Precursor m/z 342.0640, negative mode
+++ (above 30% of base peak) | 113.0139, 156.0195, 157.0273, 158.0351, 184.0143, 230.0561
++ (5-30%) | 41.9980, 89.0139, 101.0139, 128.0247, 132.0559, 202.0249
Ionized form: [M-H]-. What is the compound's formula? C17H14ClN3O3. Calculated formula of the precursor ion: C17H13ClN3O3-. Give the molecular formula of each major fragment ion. 230.0561 C11H8N3O3-; 202.0249 C9H4N3O3-; 184.0143 C9H2N3O2-; 158.0351 C8H4N3O-; 157.0273 C8H3N3O-; 156.0195 C8H2N3O-; 113.0139 C7HN2-; 41.9980 CNO-. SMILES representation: CCOC(=O)c1cnn2ccc(NC(=O)c3ccccc3Cl)cc12. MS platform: Orbitrap ID-X. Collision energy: NCE 60%.
